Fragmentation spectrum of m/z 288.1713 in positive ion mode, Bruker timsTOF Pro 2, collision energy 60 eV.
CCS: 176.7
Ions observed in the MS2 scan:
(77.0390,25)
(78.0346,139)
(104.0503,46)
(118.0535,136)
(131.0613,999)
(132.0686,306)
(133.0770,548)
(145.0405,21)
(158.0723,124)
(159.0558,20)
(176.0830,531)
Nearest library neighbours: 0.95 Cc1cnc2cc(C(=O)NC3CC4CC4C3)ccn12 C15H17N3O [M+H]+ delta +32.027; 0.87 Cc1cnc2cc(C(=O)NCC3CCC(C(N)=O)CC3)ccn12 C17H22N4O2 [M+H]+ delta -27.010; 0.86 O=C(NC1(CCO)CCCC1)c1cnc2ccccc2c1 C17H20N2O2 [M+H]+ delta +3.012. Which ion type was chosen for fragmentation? [M+H]+. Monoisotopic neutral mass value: 287.1634. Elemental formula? C16H21N3O2. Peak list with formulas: 176.0830 C9H10N3O+; 133.0770 C8H9N2+; 132.0686 C8H8N2+; 131.0613 C8H7N2+; 78.0346 C5H4N+. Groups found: amide, alcohol, pyridine, imidazole. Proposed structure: C1CC(NC(=O)c2ccn3cc(C)nc3c2)CCC1CO.
